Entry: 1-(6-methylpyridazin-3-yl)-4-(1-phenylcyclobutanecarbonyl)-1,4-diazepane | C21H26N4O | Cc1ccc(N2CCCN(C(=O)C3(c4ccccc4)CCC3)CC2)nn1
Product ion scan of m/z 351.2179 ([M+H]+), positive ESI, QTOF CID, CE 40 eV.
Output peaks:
91.055=16  103.055=30  116.063=4  129.070=4  131.086=100  136.087=6  150.103=15  188.108=3  193.145=42  323.187=8  351.218=4
CCS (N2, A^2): 176.5
